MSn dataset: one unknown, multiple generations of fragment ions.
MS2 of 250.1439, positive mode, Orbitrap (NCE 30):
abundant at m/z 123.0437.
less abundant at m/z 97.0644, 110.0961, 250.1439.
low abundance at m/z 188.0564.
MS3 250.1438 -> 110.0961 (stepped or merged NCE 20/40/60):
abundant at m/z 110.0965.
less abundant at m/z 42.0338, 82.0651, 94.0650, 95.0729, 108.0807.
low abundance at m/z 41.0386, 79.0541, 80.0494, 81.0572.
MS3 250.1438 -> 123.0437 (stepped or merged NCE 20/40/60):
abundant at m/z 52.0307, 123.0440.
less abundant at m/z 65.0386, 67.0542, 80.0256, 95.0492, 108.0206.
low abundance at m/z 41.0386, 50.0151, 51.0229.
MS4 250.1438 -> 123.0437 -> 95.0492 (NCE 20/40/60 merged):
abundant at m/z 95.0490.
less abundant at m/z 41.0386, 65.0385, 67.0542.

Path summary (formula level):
C14H20NO3+ -(C7H8O3)-> C7H12N+
C14H20NO3+ -(C7H13NO)-> C7H7O2+ -(CO)-> C6H7O+
adduct: [M+H-H2O]+
formula: C14H21NO4
smiles: CCc1occc1C(=O)N(C)CC1(O)CCOCC1
